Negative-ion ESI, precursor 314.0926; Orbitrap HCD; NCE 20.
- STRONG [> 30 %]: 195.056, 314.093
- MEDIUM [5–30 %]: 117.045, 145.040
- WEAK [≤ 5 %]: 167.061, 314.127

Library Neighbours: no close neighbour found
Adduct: [M-H]-
Formula: C19H13N3O2
Smiles: O=C(Nc1nnc(-c2ccccc2)o1)c1ccc2ccccc2c1
